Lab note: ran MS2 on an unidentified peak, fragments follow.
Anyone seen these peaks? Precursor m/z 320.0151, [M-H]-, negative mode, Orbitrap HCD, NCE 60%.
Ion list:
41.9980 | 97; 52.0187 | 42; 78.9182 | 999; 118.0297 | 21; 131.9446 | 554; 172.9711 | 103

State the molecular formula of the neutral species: C12H12BrN5O. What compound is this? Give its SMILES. Cc1nn(C)c(C(=O)NN=Cc2cccnc2)c1Br.
